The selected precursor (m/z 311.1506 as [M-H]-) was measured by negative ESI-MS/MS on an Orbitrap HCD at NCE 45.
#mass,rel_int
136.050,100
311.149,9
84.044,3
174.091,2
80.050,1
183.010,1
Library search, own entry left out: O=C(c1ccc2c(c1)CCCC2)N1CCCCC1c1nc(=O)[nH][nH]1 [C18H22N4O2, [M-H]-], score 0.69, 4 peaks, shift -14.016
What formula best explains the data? C17H20N4O2
SMILES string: Cc1[nH]nc(NC(=O)c2ccc(CN3CCCC3=O)cc2)c1C
